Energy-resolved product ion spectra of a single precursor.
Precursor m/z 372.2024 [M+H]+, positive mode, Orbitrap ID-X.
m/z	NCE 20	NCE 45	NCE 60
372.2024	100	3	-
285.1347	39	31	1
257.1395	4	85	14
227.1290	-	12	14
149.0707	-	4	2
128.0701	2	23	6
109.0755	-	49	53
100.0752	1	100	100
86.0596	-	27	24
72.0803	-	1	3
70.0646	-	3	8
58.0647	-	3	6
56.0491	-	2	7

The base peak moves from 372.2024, C19H26N5O3+, at the lowest energy to 100.0752, C5H10NO+, at the highest.
FORMULA: C19H25N5O3
SMILES: Cc1cc(C)n(-c2nc3c(c(=O)n2CC(=O)N2CCOCC2)CCCC3)n1
